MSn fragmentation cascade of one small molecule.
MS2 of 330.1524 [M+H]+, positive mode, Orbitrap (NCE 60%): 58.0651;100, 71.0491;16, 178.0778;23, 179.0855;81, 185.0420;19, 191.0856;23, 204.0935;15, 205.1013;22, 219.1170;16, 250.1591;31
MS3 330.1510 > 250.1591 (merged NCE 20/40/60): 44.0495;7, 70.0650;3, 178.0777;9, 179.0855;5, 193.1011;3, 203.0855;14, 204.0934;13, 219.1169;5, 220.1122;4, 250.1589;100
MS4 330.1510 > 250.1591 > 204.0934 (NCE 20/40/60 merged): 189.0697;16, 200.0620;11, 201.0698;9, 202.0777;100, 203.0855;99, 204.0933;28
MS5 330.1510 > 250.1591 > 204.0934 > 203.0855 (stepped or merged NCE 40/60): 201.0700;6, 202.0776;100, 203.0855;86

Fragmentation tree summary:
C19H24NO2S+ -(CH4O2S)-> C18H20N+ -(C2H8N)-> C16H12+ -(H)-> C16H11+
formula	C19H23NO2S
smiles	CN(C)CCCC1c2ccccc2-c2ccccc2CS1(=O)=O
